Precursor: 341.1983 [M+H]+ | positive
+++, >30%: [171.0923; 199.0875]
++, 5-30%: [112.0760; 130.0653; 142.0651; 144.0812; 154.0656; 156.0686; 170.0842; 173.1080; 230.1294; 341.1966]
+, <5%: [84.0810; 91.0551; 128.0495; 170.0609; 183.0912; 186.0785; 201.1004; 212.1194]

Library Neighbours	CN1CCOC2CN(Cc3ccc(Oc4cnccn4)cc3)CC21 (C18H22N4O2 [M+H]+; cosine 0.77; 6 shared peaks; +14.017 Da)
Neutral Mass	340.1899
Formula	C19H24N4O2
Fragments	230.1294 C13H16N3O+; 199.0875 C12H11N2O+; 171.0923 C11H11N2+; 170.0842 C11H10N2+; 156.0686 C10H8N2+; 142.0651 C10H8N+; 130.0653 C9H8N+; 112.0760 C6H10NO+
Groups	amide; lactam; benzene ring; pyridine
Smiles	CN1CC(N(C)C(=O)c2cc(N(C)C)nc3ccccc23)CCC1=O
Instrument	Bruker timsTOF Pro 2
Collision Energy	40 eV
Ccs	180.8
